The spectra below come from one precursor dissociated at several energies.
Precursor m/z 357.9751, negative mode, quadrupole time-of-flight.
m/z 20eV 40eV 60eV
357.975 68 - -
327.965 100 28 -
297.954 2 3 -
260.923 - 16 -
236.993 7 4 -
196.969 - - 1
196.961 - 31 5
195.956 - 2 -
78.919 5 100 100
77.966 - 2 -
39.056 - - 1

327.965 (C12H11BrNO3S-) rules the low-energy spectrum, and 78.919 (Br-) rules the high-energy one.
adduct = [M-H]-
fragments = 327.965 C12H11BrNO3S-; 260.923 C8H6BrO3S-; 196.961 C8H6BrO-; 78.919 Br-
formula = C13H14BrNO4S
smiles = O=S(=O)(NC1C2COCC21)c1cc(Br)cc2c1OCC2
